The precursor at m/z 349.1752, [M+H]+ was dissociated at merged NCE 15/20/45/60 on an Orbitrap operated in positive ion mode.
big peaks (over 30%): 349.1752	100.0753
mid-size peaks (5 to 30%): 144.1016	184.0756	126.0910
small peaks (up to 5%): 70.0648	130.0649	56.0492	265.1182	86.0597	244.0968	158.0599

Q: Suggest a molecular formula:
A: C18H24N2O5
Q: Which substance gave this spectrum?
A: methyl {5-[2-hydroxy-3-(4-morpholinyl)propoxy]-1H-indol-3-yl}acetate
Q: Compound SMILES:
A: COC(=O)Cc1c[nH]c2ccc(OCC(O)CN3CCOCC3)cc12
